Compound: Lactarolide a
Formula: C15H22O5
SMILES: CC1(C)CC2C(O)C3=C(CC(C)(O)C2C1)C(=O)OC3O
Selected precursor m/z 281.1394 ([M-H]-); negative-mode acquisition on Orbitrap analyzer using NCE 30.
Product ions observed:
pic 219.138 / 100 <C14H19O2-> | pic 113.024 / 84 <C5H5O3-> | pic 69.034 / 73 <C4H5O-> |
pic 263.128 / 19 <C15H19O4-> | pic 201.128 / 13 <C14H17O-> | pic 191.144 / 8 <C13H19O-> |
pic 177.128 / 6 <C12H17O-> | pic 237.149 / 6 <C14H21O3-> | pic 151.113 / 4 <C10H15O-> |
pic 57.034 / 4 <C3H5O-> | pic 99.045 / 4 <C5H7O2-> | pic 179.107 / 3 <C11H15O2-> |
pic 281.138 / 2 <C15H21O5->
